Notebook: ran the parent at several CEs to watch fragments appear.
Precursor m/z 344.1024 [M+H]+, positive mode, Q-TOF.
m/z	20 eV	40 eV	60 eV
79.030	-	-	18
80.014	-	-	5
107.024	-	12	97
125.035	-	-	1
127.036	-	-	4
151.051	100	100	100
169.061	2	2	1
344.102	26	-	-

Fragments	151.051 C7H7N2O2+, 107.024 C5H3N2O+
Formula	C15H13F4N3O2
Smiles	n1c(C(=O)NC(c2cc(F)ccc2F)C(F)F)cn2c1COCC2
